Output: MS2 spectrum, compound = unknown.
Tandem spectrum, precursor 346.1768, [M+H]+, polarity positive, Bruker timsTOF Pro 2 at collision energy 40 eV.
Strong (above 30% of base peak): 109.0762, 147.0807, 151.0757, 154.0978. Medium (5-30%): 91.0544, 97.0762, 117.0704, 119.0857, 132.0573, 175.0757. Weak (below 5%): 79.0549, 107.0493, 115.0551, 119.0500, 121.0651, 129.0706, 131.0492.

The [M+H]+ assignment implies a neutral mass of 346.1768 - 1.0073 = 345.1695 Da.
Note: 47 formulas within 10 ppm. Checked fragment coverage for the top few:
C11H23N9O2S -0.1 ppm, 100%
C18H23N3O4 +1.9 ppm, 100%
C12H24N7O3P +4.9 ppm, 100%
Tie-break: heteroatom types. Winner C18H23N3O4 (+1.9 ppm, RDBE 9); runner-up C11H23N9O2S needs more element kinds.
Main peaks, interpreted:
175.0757 C11H11O2+, loss of C7H13N3O2
154.0978 C7H12N3O+, loss of C11H12O3
151.0757 C9H11O2+, loss of C9H13N3O2
147.0807 C10H11O+, loss of C8H13N3O3
117.0704 C9H9+, loss of C9H15N3O4
109.0762 C6H9N2+, loss of C12H15NO4
91.0544 C7H7+, loss of C11H17N3O4
Correct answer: COc1cccc(C(C)(CC(=O)O)NC(=O)Cn2nc(C)cc2C)c1 with formula C18H23N3O4
